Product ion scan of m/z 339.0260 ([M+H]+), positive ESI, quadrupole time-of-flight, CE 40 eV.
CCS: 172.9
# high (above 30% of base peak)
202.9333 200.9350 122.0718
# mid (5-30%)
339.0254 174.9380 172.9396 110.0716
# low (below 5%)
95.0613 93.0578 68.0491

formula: C13H12BrFN4O
smiles: O=C(NCc1nnc2n1CCC2)c1cc(F)cc(Br)c1
